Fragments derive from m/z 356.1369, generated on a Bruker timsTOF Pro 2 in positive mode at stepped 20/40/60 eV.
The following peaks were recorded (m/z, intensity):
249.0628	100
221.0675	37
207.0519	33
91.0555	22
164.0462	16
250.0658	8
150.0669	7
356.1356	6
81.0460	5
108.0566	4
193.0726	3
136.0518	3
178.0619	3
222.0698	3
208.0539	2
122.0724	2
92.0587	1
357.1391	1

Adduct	[M+H]+
Diagnostic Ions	91.0555 = benzyl/tropylium
Formula	C17H17N5O4
Rdbe	12
Groups	amide; phenol; benzene ring; pyrimidine
Smiles	Cn1c(=O)[nH]c(=O)c2nc(CCC(=O)NCc3ccccc3)c(O)nc21
Name	N-benzyl-3-(7-hydroxy-1-methyl-2,4-dioxo-1,2,3,4-tetrahydropteridin-6-yl)propanamide
